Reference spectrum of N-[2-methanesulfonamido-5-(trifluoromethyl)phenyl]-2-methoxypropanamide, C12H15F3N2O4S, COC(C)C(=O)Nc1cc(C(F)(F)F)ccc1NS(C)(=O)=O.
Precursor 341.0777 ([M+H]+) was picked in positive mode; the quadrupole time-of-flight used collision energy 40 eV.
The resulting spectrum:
strong, 30-100%: 203.0431 [C8H6F3N2O+], 176.0563 | medium, 5-30%: 187.0489 [C8H6F3N2+], 175.0476 [C7H6F3N2+] | weak, 0-5%: 215.0456
